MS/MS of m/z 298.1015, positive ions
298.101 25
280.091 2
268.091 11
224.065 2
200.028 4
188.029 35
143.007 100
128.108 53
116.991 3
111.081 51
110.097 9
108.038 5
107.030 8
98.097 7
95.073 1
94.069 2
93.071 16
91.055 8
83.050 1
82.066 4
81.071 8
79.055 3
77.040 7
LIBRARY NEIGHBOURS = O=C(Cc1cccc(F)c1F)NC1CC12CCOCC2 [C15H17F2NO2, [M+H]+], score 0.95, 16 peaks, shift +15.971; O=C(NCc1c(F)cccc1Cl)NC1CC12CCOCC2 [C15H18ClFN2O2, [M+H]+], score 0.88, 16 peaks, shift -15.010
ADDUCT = [M+H]+
FORMULA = C15H17ClFNO2
FRAGMENTS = 268.091 C14H16ClFNO+; 188.029 C8H8ClFNO+; 143.007 C7H5ClF+; 128.108 C7H14NO+; 111.081 C7H11O+
GROUPS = amide; benzene ring; aryl fluoride; aryl chloride
SMILES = O=C(Cc1cccc(Cl)c1F)NC1CC12CCOCC2
INSTRUMENT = Bruker timsTOF Pro 2
COLLISION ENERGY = stepped 20/40/60 eV
